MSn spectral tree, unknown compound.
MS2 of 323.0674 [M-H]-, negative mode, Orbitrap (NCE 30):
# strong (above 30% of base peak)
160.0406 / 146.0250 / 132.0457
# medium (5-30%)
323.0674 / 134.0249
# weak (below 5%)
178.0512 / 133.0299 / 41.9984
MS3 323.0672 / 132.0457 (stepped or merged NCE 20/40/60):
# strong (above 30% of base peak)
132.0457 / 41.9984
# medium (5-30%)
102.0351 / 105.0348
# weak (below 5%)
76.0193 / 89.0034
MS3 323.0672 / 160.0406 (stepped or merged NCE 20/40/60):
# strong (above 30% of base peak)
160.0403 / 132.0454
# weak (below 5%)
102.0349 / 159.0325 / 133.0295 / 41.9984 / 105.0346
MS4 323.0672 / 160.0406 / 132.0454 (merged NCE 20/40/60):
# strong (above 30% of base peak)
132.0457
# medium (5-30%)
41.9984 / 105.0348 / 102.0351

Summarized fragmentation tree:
C17H11N2O5-, minus C9H5NO4 gives C8H6NO-
C17H11N2O5-, minus C8H5NO3 gives C9H6NO2-, minus CO gives C8H6NO-
1. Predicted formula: C17H12N2O5
2. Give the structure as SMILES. O=C(CN1C(=O)c2ccccc2C1=O)Nc1ccc2c(c1)OCO2
